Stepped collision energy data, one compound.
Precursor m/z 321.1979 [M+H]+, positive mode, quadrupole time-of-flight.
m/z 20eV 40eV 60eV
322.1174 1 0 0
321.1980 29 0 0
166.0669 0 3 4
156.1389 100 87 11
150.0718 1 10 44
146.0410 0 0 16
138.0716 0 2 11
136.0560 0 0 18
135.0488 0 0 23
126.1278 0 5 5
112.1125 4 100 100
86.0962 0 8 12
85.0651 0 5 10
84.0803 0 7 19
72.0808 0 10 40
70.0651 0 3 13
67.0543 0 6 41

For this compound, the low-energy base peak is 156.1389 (C9H18NO+) and the high-energy base peak is 112.1125 (C7H14N+).
Fragments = 156.1389 C9H18NO+; 150.0718 C9H9FN+; 146.0410 C9H5FN+; 138.0716 C8H9FN+; 136.0560 C8H7FN+; 135.0488 C8H6FN+; 112.1125 C7H14N+; 86.0962 C5H12N+
Formula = C18H25FN2O2
Smiles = CC(C)C(NC1CCOCC1)C(=O)N1CCc2ccc(F)cc21
